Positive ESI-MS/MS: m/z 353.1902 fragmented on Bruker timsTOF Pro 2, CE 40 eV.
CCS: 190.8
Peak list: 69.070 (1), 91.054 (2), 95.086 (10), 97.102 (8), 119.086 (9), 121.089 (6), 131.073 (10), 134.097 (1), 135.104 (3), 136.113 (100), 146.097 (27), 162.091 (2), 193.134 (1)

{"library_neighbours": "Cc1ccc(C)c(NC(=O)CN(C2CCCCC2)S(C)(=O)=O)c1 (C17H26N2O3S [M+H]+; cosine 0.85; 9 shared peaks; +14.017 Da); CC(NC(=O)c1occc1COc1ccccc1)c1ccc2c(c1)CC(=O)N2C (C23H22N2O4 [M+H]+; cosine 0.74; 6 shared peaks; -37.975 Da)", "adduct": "[M+H]+", "candidate_formulas": "C18H28N2O3S (+2.4 ppm), C19H21FN6 (+5.0 ppm), C17H27F3O4 (-9.1 ppm), C14H30ClN4O2P (+9.7 ppm); 46 CHNOPSFCl formulas within 10 ppm", "formula": "C18H28N2O3S", "fragments": "146.097 C10H12N+, 136.113 C9H14N+, 131.073 C9H9N+, 119.086 C9H11+, 95.086 C7H11+", "rdbe": "6", "smiles": "Cc1cc(C)c(NC(=O)CNS(=O)(=O)CC2CCCCC2)c(C)c1", "name": "2-(cyclohexylmethanesulfonamido)-N-(2,4,6-trimethylphenyl)acetamide"}
